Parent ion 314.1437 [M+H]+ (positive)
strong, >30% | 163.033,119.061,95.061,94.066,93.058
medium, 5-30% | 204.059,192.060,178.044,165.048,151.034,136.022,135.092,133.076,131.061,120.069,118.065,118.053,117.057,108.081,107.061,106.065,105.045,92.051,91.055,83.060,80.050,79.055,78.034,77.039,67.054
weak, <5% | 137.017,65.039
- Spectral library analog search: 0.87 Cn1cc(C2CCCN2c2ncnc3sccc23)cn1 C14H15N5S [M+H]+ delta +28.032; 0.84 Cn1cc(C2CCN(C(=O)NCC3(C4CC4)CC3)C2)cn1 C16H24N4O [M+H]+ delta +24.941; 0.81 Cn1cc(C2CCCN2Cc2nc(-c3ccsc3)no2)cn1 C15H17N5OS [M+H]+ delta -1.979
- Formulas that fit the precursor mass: C16H19N5S (+1.0 ppm), C12H22ClF2N3O2 (-1.4 ppm), C14H26Cl2FNO (-3.6 ppm), C10H24ClN5O2S (+8.0 ppm), C12H25ClFN3OS (-8.5 ppm); 32 CHNOPSFCl formulas within 10 ppm
- Top-ranked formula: C16H19N5S
- The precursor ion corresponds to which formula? C16H20N5S+
- 2D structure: n1cc(C2CCCN2c2ncnc3sc(C)c(C)c23)cn1C
- MS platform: Bruker timsTOF Pro 2
- Energy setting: 60 eV
- CCS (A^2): 172.0
